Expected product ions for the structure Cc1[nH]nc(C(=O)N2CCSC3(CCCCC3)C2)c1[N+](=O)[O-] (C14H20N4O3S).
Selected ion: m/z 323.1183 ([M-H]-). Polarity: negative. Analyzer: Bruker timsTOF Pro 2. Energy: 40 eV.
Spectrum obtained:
#m/z I(rel) assignment
126.0313 999 C4H4N3O2-
85.0052 211
195.0530 103 C7H7N4O3-
263.1164 97 C12H15N4O3-
323.1194 87 C14H19N4O3S-
